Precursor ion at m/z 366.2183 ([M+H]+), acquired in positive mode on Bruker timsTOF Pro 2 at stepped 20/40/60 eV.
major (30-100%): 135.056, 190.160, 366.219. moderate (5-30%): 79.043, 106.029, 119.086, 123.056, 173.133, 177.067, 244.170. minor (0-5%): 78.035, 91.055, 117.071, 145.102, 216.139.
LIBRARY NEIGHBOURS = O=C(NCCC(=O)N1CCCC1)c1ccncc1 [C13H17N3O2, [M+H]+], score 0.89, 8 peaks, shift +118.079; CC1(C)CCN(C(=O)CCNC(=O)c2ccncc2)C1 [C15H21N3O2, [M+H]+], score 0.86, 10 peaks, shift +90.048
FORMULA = C22H27N3O2
PRECURSOR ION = C22H28N3O2+
FRAGMENTS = 190.160 C13H20N+, 177.067 C9H9N2O2+, 135.056 C7H7N2O+
GROUPS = amide, benzene ring, pyridine, piperidine
SMILES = CCc1ccc(C2CCCN(C(=O)CCNC(=O)c3ccncc3)C2)cc1
